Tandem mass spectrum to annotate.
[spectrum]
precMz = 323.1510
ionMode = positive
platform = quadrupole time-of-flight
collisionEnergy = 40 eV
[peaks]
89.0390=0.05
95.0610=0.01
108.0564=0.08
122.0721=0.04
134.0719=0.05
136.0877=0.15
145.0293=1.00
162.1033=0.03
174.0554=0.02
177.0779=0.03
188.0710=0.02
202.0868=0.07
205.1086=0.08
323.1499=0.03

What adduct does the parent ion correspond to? [M+H]+
Exact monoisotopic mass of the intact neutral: 322.1430
Molecular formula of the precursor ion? C18H19N4O2+
What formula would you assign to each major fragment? 205.1086 C10H13N4O+, 202.0868 C12H12NO2+, 145.0293 C9H5O2+, 136.0877 C7H10N3+, 134.0719 C7H8N3+, 122.0721 C6H8N3+, 108.0564 C5H6N3+, 89.0390 C7H5+
What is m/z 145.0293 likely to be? C9H5O2+
Neutral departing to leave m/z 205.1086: C8H6O
Q: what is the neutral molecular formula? C18H18N4O2
RDBE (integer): 12
Substructures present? amide; aniline nitrogen; benzene ring; furan
Give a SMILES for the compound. O=C(c1cc2ccccc2o1)N1CCCN(c2cccnn2)CC1
